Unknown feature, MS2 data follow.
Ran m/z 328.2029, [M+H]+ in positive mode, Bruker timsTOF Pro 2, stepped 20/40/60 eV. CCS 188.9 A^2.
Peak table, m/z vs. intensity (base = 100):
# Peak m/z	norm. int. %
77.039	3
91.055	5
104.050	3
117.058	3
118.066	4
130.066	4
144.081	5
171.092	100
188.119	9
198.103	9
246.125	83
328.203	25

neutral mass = 327.1947
diagnostic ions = 77.039 = phenyl
formula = C19H25N3O2
groups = amide, benzene ring, pyrazole
smiles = O=C(COC1CCCCC1)NCCc1ccn(-c2ccccc2)n1
name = 2-(cyclohexyloxy)-N-[2-(1-phenyl-1H-pyrazol-3-yl)ethyl]acetamide
